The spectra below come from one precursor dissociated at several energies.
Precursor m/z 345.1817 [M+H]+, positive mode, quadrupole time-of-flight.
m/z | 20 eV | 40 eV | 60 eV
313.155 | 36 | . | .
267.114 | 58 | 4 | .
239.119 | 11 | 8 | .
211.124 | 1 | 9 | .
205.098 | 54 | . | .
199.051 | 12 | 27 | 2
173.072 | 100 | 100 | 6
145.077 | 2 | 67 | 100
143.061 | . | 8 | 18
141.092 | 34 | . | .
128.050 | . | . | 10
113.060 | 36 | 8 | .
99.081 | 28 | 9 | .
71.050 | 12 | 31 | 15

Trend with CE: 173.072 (C10H9N2O+) dominant early, 145.077 (C9H9N2+) dominant late.
Chemical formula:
C19H24N2O4
Structure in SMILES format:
CCOC1CC(CC(=O)Nc2c(C(=O)OC)n(C)c3ccccc23)C1
